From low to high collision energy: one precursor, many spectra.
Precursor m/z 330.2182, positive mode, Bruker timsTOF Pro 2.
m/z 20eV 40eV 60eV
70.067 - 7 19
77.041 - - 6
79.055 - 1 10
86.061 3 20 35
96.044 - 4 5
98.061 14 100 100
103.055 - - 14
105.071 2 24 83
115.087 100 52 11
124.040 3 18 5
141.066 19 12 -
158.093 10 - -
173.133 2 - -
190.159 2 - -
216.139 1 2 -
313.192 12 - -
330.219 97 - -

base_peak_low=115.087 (C5H11N2O+); base_peak_high=98.061 (C5H8NO+)
Q: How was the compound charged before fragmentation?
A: [M+H]+
Q: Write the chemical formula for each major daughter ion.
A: 313.192 C19H25N2O2+, 141.066 C6H9N2O2+, 124.040 C6H6NO2+, 115.087 C5H11N2O+, 105.071 C8H9+, 103.055 C8H7+, 98.061 C5H8NO+, 86.061 C4H8NO+
Q: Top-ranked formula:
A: C19H27N3O2
Q: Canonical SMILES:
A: N1(C(=O)NCC2(c3cccc(C)c3)CCCC2)CCC(C(N)=O)C1
